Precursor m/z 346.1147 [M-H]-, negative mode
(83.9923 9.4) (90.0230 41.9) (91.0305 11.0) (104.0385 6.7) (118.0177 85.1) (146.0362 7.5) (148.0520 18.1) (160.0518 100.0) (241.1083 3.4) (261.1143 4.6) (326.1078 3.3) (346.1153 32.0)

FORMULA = C16H18FN5OS
FRAGMENTS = 241.1083 C13H13N4O-; 160.0518 C8H6N3O-; 148.0520 C7H6N3O-; 146.0362 C7H4N3O-; 91.0305 C5H3N2-
SMILES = c1cnc(CN2CC(F)CC2CN(C)C(=O)c2c[nH]c(C#N)c2)s1
INSTRUMENT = Bruker timsTOF Pro 2
COLLISION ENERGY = 40 eV
CCS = 182.9
